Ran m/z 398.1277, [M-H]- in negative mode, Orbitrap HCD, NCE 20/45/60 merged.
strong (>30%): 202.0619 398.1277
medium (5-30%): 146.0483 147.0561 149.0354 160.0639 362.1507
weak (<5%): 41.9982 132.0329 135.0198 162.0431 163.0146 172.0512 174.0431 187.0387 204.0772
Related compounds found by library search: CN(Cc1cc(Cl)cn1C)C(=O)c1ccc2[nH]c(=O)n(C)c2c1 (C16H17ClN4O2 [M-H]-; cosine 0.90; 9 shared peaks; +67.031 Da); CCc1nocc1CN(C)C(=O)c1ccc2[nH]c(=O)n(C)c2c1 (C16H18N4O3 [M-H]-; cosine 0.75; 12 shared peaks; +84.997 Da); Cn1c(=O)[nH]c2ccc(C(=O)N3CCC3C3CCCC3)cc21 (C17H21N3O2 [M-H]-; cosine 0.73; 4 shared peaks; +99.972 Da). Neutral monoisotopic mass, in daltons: 399.1350. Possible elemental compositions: C21H22ClN3O3 (0.0 ppm), C15H27Cl2F4NO2 (-1.3 ppm), C15H26FNO8S (-3.4 ppm); 64 CHNOPSFCl formulas within 5 ppm. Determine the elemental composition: C21H22ClN3O3. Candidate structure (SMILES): Cn1c(=O)[nH]c2ccc(C(=O)NCC3(c4ccccc4Cl)CCOCC3)cc21.
